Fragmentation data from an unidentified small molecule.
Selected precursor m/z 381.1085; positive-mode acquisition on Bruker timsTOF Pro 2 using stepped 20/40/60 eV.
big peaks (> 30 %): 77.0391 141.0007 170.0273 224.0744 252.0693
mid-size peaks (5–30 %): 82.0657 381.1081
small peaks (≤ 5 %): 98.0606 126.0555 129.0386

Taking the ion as [M+H]+, the neutral mass is 381.1085 - 1.0073 = 380.1012 Da.
Elemental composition C18H18F2N2O3S (+1.6 ppm, RDBE 10), picked from 166 formulas within 10 ppm.
Breaking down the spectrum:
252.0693 C12H14NO3S+, loss of C6H5F2N
224.0744 C11H14NO2S+, loss of C7H5F2NO
170.0273 C7H8NO2S+, loss of C11H11F2NO
141.0007 C6H5O2S+, loss of C12H14F2N2O
98.0606 C5H8NO+, loss of C13H11F2NO2S
82.0657 C5H8N+, loss of C13H11F2NO3S
77.0391 C6H5+, loss of C12H14F2N2O3S; phenyl
Possible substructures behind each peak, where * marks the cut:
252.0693 *C(=O)C1CCN(S(=O)(=O)c2ccccc2)CC1
224.0744 *C1CCN(S(=O)(=O)c2ccccc2)CC1
141.0007 *S(=O)(=O)c1ccccc1
82.0657 *C1CCN(*)CC1
Identified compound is 1-(benzenesulfonyl)-N-(3,4-difluorophenyl)piperidine-4-carboxamide; C18H18F2N2O3S; O=C(Nc1ccc(F)c(F)c1)C1CCN(S(=O)(=O)c2ccccc2)CC1
